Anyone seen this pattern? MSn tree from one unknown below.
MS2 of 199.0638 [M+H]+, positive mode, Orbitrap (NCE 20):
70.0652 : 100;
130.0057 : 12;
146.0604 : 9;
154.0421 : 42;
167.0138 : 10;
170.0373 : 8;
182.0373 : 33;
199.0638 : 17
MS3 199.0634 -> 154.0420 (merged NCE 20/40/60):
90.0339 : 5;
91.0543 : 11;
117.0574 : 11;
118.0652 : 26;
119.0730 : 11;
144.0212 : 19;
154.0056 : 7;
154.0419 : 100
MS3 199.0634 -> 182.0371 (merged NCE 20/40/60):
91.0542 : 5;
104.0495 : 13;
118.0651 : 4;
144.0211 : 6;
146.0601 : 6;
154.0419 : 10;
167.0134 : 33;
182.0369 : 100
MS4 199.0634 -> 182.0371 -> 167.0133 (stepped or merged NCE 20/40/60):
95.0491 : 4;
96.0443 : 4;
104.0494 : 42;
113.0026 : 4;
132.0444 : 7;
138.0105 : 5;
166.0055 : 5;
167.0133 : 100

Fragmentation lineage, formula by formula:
C9H12ClN2O+ -(CH3NO)-> C8H9ClN+
C9H12ClN2O+ -(H3N)-> C9H9ClNO+ -(CH3)-> C8H6ClNO+
What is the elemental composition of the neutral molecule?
C9H11ClN2O
Q: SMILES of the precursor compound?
Clc1ccc(OCC2CCN2)cn1
What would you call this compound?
Tebanicline
